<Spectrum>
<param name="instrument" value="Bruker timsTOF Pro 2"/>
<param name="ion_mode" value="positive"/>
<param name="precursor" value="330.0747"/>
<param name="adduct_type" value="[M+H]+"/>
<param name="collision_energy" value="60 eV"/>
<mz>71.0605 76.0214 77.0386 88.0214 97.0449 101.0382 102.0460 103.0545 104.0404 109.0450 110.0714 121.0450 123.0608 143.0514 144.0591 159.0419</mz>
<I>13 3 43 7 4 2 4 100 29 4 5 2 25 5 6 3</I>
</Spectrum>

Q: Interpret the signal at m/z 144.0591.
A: C5H10N3S+
Q: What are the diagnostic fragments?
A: 109.0450 = fluorobenzyl, 77.0386 = phenyl
Q: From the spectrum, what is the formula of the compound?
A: C13H16FN3O2S2
Q: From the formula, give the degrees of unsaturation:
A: 7
Q: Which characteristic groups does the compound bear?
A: aniline nitrogen, benzene ring, aryl fluoride
Q: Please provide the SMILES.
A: CC(c1ccccc1F)S(=O)(=O)Cc1nsc(N(C)C)n1
Q: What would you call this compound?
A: 3-{[1-(2-fluorophenyl)ethanesulfonyl]methyl}-N,N-dimethyl-1,2,4-thiadiazol-5-amine
